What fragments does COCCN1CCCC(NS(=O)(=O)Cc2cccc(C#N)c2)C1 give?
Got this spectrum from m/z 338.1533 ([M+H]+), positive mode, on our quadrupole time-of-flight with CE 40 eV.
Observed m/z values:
-----
116.050=100,
142.123=85,
113.108=53,
84.081=47,
110.097=42,
97.089=41,
306.128=36,
83.073=34,
96.081=27,
82.065=24,
70.065=15,
111.095=14,
114.092=14,
173.075=12,
125.108=12,
69.058=11
-----
